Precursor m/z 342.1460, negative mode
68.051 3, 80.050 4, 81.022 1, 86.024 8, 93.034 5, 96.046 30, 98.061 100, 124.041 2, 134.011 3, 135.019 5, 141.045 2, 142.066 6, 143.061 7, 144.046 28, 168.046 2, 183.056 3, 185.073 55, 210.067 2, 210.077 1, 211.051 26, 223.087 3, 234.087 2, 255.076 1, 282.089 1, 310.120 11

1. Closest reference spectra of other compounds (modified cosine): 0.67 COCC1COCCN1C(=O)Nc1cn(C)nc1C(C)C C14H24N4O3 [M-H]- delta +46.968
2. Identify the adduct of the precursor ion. [M-H]-
3. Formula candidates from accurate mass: C18H21N3O4 (+0.2 ppm), C12H22N7O3P (+3.2 ppm), C21H20F3N (-4.4 ppm), C10H26ClN7O2S (-7.1 ppm); 52 CHNOPSFCl formulas within 10 ppm
4. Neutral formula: C18H21N3O4
5. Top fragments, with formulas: 185.073 C11H9N2O-, 98.061 C5H8NO-, 96.046 C5H6NO-
6. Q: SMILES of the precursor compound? COCC1COCCN1C(=O)Nc1ccnc(Oc2ccccc2)c1
7. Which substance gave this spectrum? 3-(methoxymethyl)-N-(2-phenoxypyridin-4-yl)morpholine-4-carboxamide
8. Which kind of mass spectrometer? Bruker timsTOF Pro 2
9. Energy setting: 40 eV
10. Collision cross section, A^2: 189.9
